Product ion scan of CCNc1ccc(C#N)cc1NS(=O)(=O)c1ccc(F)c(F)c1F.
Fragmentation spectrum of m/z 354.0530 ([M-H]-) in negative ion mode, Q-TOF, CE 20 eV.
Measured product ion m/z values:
mzs = [354.0536,194.9735,131.0117,334.0472,305.0087,241.0465]
intensities = [1.00,0.63,0.29,0.22,0.05,0.02]
